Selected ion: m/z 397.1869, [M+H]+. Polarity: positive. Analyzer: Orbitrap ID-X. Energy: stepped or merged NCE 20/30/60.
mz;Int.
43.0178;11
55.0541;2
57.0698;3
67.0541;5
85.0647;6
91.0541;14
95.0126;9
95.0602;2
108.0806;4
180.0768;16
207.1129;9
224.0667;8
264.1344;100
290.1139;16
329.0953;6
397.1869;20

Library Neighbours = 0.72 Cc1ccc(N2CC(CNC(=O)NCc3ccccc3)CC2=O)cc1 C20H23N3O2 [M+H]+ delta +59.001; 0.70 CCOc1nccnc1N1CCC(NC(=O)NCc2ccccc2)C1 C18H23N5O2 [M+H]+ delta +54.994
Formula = C21H24N4O4
Fragments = 290.1139 C14H16N3O4+, 264.1344 C13H18N3O3+, 180.0768 C8H10N3O2+, 108.0806 C7H10N+, 91.0541 C7H7+, 85.0647 C5H9O+, 67.0541 C5H7+, 43.0178 C2H3O+
Diagnostic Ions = 91.0541 = benzyl/tropylium; 57.0698 = butyl cation
Groups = amide; benzene ring; pyrimidine
Smiles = Cn1c(=O)c2cc(C(=O)NCc3ccccc3)n(CC3CCCO3)c2n(C)c1=O
